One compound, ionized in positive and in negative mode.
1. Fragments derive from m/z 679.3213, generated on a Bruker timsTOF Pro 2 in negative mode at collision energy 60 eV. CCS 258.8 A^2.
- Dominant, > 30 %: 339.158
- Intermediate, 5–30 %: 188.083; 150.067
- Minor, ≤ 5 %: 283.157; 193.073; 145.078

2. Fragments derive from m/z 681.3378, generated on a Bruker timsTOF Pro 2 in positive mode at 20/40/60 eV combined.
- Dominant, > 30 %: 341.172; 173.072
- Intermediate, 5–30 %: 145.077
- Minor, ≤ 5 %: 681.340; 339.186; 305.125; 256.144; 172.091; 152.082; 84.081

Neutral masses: 340.1643 from 679.3213 as [2M-H]-, 340.1653 from 681.3378 as [2M+H]+.
FORMULA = C17H20N6O2
FRAGMENTS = from the [2M-H]- precursor, 339.158 C17H19N6O2-, 188.083 C10H10N3O-, 150.067 C7H8N3O-, 145.078 C9H9N2-
SMILES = CN(C)c1cc(C#N)cc(C(=O)N2CCCCC2c2nc(=O)[nH][nH]2)c1
